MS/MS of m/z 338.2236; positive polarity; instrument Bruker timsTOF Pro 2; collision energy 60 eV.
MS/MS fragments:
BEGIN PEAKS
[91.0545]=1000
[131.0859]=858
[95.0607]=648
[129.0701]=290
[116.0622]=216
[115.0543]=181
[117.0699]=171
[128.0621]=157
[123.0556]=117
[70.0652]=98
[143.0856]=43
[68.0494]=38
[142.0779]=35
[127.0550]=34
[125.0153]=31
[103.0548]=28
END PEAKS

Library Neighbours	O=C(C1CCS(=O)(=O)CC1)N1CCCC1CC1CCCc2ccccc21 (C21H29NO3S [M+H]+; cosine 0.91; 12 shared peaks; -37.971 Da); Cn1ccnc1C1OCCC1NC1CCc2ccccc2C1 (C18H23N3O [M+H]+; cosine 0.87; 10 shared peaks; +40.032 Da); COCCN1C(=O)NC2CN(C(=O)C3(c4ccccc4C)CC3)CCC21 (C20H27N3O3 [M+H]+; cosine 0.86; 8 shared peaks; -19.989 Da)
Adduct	[M+H]+
Formula	C21H27N3O
Fragments	131.0859 C10H11+; 95.0607 C5H7N2+; 91.0545 C7H7+
Smiles	n1cc(CC(=O)N2CCCC2CC2CCCc3ccccc32)cn1C
